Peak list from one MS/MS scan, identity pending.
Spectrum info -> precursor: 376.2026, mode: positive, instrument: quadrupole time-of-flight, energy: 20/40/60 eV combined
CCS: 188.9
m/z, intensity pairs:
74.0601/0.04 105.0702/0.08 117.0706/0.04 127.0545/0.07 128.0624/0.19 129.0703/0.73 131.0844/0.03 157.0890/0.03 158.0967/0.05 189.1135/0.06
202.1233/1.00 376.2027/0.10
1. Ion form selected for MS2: [M+H]+
2. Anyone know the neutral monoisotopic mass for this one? 375.1947
3. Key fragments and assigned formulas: 202.1233 C13H16NO+, 189.1135 C12H15NO+, 158.0967 C11H12N+, 129.0703 C10H9+, 128.0624 C10H8+, 127.0545 C10H7+, 105.0702 C8H9+, 74.0601 C3H8NO+
4. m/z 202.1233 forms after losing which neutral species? C10H10N2O
5. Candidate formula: C23H25N3O2
6. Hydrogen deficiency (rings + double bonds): 13
7. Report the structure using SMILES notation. Cc1ccccc1Cc1noc(CN2CCOC3(CCc4ccccc43)C2)n1
8. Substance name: 4'-({3-[(2-methylphenyl)methyl]-1,2,4-oxadiazol-5-yl}methyl)-2,3-dihydrospiro[indene-1,2'-morpholine]
